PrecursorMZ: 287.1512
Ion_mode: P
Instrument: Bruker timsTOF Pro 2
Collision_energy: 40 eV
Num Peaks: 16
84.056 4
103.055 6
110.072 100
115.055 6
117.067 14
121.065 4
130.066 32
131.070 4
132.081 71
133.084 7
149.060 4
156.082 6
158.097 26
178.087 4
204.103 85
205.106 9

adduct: [M+H]+
neutral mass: 286.1430
precursor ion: C15H19N4O2+
fragments: 204.103 C12H14NO2+; 158.097 C11H12N+; 156.082 C11H10N+; 132.081 C9H10N+; 130.066 C9H8N+; 115.055 C9H7+; 110.072 C5H8N3+; 103.055 C8H7+
formula: C15H18N4O2
rdbe: 9
groups: carboxylic acid, tertiary amine, benzene ring
smiles: Cc1n[nH]c(C(C)N2Cc3ccccc3C(C(=O)O)C2)n1
